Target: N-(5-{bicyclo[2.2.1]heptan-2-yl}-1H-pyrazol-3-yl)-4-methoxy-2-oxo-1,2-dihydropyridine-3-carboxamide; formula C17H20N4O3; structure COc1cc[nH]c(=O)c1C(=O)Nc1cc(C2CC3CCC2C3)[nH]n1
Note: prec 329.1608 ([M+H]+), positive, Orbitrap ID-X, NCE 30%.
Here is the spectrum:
masses: [152.0344,170.0450,178.1341,311.1509,329.1613]
heights: [39,100,50,3,4]
ann: ["C7H6NO3+",null,"C10H16N3+","C17H19N4O2+","C17H21N4O3+"]
